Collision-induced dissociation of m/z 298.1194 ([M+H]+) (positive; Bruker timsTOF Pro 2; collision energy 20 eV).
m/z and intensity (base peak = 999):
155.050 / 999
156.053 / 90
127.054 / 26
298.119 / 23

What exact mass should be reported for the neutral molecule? 297.1113
Formula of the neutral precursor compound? C16H15N3O3
Precursor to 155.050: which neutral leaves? C5H9N3O2
Output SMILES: O=C(NCCN1C(=O)CNC1=O)c1ccc2ccccc2c1
